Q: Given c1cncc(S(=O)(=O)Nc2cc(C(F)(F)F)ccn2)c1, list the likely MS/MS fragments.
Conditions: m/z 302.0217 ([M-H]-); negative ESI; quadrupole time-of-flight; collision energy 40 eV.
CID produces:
74.003, 0.04
94.009, 0.04
94.030, 0.08
117.046, 0.08
134.023, 0.06
140.019, 0.05
141.027, 0.08
141.045, 0.02
151.030, 0.02
159.018, 0.42
161.033, 1.00
168.057, 0.04
171.036, 0.04
178.040, 0.17
198.048, 0.04
211.049, 0.24
217.046, 0.07
218.054, 0.71
238.060, 0.20
302.021, 0.09
